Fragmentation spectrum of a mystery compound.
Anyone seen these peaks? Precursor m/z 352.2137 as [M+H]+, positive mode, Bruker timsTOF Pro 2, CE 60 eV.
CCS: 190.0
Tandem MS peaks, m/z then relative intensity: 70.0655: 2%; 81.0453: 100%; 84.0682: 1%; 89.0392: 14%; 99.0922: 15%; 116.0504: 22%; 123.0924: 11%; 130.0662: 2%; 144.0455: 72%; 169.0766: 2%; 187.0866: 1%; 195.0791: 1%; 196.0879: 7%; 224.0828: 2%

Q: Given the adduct [M+H]+, what is the neutral mass? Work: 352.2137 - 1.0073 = 351.2064 Da.
Exam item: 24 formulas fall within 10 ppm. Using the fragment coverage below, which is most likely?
C20H25N5O +1.5 ppm, 100%
C17H26FN5O2 -1.8 ppm, 95%
C18H30N3O2P -3.2 ppm, 95%
C15H25F4N5 +5.2 ppm, 81%
C17H29N5OS -8.1 ppm, 95%
Note: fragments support C20H25N5O best. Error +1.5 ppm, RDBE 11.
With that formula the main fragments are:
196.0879 C12H10N3+, loss of C8H16N2O
144.0455 C9H6NO+, loss of C11H20N4
123.0924 C7H11N2+, loss of C13H15N3O
116.0504 C8H6N+, loss of C12H20N4O
99.0922 C5H11N2+, loss of C15H15N3O
81.0453 C4H5N2+, loss of C16H21N3O
Substructures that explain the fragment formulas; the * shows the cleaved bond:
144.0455 *C(=O)c1cc2ccccc2[nH]1
123.0924 *Cc1nccn1C(C)C
116.0504 *c1cc2ccccc2[nH]1
99.0922 *CN1CCN(*)CC1
Verdict: CC(C)n1ccnc1CN1CCN(C(=O)c2cc3ccccc3[nH]2)CC1 (formula C20H25N5O).
